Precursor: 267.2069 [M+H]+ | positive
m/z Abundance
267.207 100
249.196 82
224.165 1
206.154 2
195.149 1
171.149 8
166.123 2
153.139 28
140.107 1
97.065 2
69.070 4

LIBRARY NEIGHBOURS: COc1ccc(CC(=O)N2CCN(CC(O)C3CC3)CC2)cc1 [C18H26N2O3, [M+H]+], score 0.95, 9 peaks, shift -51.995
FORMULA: C15H26N2O2
FRAGMENTS: 249.196 C15H25N2O+, 171.149 C9H19N2O+, 153.139 C9H17N2+, 69.070 C5H9+
NEUTRAL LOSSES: H2O (water) to 249.196
SMILES: O=C(C1CCCC1)N1CCN(CC(O)C2CC2)CC1
INSTRUMENT: Orbitrap ID-X
COLLISION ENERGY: 20% (normalized)
